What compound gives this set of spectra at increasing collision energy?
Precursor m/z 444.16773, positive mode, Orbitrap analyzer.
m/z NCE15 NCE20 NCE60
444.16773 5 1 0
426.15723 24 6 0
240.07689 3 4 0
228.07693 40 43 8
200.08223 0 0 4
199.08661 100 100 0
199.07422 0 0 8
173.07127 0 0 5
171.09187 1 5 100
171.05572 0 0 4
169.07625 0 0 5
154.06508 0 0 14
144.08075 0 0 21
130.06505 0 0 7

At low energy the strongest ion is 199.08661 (C12H11N2O+), but at high energy 171.09187 (C11H11N2+) outgrows it.
adduct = [M+H]+
fragments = 426.15723 C24H20N5O3+; 228.07693 C12H10N3O2+; 199.08661 C12H11N2O+; 171.09187 C11H11N2+; 154.06508 C11H8N+; 144.08075 C10H10N+
formula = C24H21N5O4
smiles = c1ccc2c(c1)N1C(=O)C(C)N3C1C2(O)CC1C(=O)NC3(C)c2nc3ccccc3c(=O)n21
name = BRD-K35234321-001-01-9
